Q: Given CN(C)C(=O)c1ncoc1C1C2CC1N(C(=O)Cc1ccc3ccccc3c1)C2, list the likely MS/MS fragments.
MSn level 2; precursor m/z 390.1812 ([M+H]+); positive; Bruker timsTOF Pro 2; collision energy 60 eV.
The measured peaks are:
68.0501,0.26
78.0344,0.11
92.0501,0.13
104.0499,0.13
106.0290,0.17
110.0240,0.97
115.0547,0.23
132.0449,0.12
134.0239,0.57
141.0701,1.00
177.0664,0.10
179.0819,0.16
